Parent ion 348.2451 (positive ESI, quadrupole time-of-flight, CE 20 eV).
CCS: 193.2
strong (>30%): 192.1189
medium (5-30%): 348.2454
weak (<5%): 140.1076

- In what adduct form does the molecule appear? [M+H]+
- Neutral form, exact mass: 347.2373
- Possible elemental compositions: C22H34ClN (-0.4 ppm), C20H30FN3O (+1.5 ppm), C17H34FN3OS (-8.2 ppm); 13 CHNOPSFCl formulas within 10 ppm
- Provide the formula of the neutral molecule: C20H30FN3O
- What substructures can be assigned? amide, secondary amine, aniline nitrogen, benzene ring, piperidine, aryl fluoride
- Proposed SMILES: C1CC(NC2CCC(NC(C)=O)CC2)CN(c2cc(C)ccc2F)C1
